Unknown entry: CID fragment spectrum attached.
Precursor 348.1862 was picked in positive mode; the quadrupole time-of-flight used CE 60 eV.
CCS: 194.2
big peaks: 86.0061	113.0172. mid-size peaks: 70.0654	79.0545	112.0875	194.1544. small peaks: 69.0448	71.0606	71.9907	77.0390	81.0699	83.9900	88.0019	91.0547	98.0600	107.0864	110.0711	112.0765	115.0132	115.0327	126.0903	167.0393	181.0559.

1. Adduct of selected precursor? [M+H]+
2. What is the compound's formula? C17H25N5OS
3. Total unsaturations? 8
4. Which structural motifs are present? amide, piperazine, imidazole
5. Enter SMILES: Cc1cn2nc(N3CCN(C(=O)CCC4CCCC4)CC3)sc2n1
